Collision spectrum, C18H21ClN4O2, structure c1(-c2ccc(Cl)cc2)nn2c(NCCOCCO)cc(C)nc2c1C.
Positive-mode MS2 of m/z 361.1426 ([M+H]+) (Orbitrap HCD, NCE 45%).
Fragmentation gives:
ions = [
    (361.1424, 538),
    (299.1060, 985),
    (273.0902, 499),
    (258.0788, 58),
    (232.0637, 104),
    (224.1395, 97),
    (164.1184, 107),
    (162.1027, 1000),
    (136.0870, 507),
    (135.0917, 110),
    (119.0604, 54),
    (45.0335, 602)
]
